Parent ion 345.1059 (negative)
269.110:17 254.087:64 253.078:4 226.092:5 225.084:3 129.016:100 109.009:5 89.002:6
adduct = [M-H]-
neutral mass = 346.1129
formula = C18H16F2N2O3
fragments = 269.110 C16H14FN2O-, 253.078 C15H10FN2O-, 225.084 C14H10FN2-, 129.016 C6H3F2O-, 89.002 C6HO-
rdbe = 11
smiles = CN1C(=O)CCc2cc(NC(=O)COc3ccc(F)cc3F)ccc21
name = 2-(2,4-difluorophenoxy)-N-(1-methyl-2-oxo-1,2,3,4-tetrahydroquinolin-6-yl)acetamide
instrument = Bruker timsTOF Pro 2
collision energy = 40 eV
ccs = 185.9
